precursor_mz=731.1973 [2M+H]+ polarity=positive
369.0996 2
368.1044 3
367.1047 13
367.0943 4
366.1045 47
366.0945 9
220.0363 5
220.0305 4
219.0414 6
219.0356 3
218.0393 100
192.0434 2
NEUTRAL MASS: 365.0946
FORMULA: C18H15N5O2S
SMILES: COc1ccccc1-c1noc(CSc2nncn2-c2ccccc2)n1
NAME: 3-(2-methoxyphenyl)-5-{[(4-phenyl-4H-1,2,4-triazol-3-yl)sulfanyl]methyl}-1,2,4-oxadiazole
INSTRUMENT: Bruker timsTOF Pro 2
COLLISION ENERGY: 40 eV
CCS: 255.8
